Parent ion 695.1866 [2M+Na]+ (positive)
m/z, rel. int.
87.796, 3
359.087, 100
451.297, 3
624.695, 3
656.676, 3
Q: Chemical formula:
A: C15H17ClN4O3
Q: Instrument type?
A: Bruker timsTOF Pro 2
Q: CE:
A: 20 eV
Q: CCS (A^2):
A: 243.1
